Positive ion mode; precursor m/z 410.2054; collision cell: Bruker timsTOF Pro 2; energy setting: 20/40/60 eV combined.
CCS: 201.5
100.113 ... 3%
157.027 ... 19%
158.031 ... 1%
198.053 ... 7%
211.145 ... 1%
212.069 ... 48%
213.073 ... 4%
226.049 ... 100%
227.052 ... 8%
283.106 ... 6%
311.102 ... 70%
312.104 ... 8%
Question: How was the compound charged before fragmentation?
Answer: [M+H]+
Question: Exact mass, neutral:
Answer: 409.1977
Question: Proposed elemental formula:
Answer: C21H26F3N3O2
Question: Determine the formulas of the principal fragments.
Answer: 311.102 C15H14F3N2O2+, 226.049 C11H7F3NO+, 198.053 C10H7F3N+
Question: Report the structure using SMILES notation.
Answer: CCN(CC(=O)N1CCCCCC1)C(=O)c1cc2cc(C(F)(F)F)ccc2n1C
Question: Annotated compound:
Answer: N-[2-(azepan-1-yl)-2-oxoethyl]-N-ethyl-1-methyl-5-(trifluoromethyl)-1H-indole-2-carboxamide
